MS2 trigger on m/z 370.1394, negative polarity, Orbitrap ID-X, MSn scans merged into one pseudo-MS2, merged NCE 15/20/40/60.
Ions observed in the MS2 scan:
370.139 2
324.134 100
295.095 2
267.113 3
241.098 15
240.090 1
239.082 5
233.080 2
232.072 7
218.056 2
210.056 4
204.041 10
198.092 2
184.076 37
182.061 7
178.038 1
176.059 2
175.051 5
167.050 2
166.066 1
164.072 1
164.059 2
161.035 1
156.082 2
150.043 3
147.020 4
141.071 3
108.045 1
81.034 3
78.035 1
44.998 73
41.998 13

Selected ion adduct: [M+HCOO]-
Formulas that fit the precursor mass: C11H24N3O6P (+2.8 ppm), C16H18F3N3O (+3.1 ppm), C18H19N3O3 (-4.4 ppm); 21 CHNOPSFCl formulas within 5 ppm
Formula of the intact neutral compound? C18H19N3O3
Signature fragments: 41.998 = cyanate
State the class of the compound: Pyridines and derivatives / Pyridinecarboxylic acids and derivatives
Substructure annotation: amide; benzene ring; pyridine
2D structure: O=C(NC)c1cc(C(=O)NC2CC2)cn(Cc2ccccc2)c1=O
